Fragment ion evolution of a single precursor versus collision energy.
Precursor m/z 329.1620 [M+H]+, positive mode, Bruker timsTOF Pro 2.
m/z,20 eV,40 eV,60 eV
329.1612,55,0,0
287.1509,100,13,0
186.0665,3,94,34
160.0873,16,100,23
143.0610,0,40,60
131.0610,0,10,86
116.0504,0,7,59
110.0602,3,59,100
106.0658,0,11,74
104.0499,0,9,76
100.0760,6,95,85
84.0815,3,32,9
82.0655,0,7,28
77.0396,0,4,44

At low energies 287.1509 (C15H19N4O2+) dominates the spectrum; 110.0602 (C6H8NO+) does so at high energies.
Product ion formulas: 287.1509 C15H19N4O2+, 186.0665 C10H8N3O+, 160.0873 C9H10N3+, 143.0610 C9H7N2+, 131.0610 C8H7N2+, 116.0504 C8H6N+, 110.0602 C6H8NO+, 106.0658 C7H8N+. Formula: C17H20N4O3. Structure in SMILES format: CC(=O)N1CCCC(O)(C(=O)Nc2cnn(-c3ccccc3)c2)C1. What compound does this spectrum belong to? 1-acetyl-3-hydroxy-N-(1-phenyl-1H-pyrazol-4-yl)piperidine-3-carboxamide.
